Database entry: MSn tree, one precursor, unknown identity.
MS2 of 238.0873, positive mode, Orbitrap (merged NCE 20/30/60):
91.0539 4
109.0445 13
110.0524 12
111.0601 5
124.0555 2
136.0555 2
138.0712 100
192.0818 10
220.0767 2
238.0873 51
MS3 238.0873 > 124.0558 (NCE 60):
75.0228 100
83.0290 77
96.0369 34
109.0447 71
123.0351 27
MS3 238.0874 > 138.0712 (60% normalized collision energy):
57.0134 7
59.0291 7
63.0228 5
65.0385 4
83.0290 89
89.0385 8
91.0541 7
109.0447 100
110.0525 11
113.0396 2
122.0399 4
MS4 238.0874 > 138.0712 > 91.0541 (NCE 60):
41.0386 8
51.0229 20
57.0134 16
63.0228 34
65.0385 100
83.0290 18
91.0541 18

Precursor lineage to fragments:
C12H13FNO3+ -(C5H6O3)-> C7H7FN+
C12H13FNO3+ -(C4H4O3)-> C8H9FN+ -(CH2FN)-> C7H7+
Q: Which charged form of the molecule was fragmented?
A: [M+H]+
Q: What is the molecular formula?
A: C12H12FNO3
Q: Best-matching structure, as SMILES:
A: Cc1ccc(N2CC(C(=O)O)CC2=O)cc1F
